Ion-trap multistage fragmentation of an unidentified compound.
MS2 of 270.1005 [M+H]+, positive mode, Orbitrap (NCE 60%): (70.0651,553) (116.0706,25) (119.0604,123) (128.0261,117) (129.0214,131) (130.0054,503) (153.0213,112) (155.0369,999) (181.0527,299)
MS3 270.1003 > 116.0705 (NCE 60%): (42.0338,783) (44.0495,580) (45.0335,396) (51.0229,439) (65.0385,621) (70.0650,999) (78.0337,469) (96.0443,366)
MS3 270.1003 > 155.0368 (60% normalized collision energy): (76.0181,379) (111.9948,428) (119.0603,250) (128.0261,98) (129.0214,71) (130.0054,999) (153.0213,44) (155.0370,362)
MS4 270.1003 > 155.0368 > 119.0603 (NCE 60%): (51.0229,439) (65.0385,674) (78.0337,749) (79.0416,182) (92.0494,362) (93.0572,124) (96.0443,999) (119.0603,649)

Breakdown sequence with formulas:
C12H17ClN3O2+ -(C7H7ClN2)-> C5H10NO2+
C12H17ClN3O2+ -(C5H9NO2)-> C7H8ClN2+ -(ClH)-> C7H7N2+
Which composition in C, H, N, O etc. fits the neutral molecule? C12H16ClN3O2
Molecular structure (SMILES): CC(C(=O)O)N1CCN(c2ccc(Cl)cn2)CC1
